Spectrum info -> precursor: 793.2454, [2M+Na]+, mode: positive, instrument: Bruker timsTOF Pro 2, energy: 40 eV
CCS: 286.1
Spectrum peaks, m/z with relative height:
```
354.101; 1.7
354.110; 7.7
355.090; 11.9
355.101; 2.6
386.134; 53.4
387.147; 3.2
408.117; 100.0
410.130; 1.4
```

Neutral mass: 385.1274. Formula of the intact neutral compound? C19H19N3O6. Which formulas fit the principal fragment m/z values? 408.117 C19H19N3NaO6+. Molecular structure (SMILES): CNC(=O)c1ccc(OC)c(NC(=O)C(=O)Nc2ccc(C(=O)OC)cc2)c1.
